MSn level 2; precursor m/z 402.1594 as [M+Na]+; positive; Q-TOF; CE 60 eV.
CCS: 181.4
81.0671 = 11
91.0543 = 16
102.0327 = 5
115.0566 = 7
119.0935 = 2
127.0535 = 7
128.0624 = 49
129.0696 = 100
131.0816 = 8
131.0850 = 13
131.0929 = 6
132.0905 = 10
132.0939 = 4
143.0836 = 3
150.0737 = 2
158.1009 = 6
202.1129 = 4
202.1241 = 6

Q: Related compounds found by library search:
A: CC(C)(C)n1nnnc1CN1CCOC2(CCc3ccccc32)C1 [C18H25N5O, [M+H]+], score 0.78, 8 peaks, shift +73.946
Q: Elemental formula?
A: C22H22FN3O2
Q: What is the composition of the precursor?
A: C22H22FN3NaO2+
Q: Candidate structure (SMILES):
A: Fc1cccc(Cc2noc(CN3CCOC4(CCc5ccccc54)C3)n2)c1
Q: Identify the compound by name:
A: 4'-({3-[(3-fluorophenyl)methyl]-1,2,4-oxadiazol-5-yl}methyl)-2,3-dihydrospiro[indene-1,2'-morpholine]
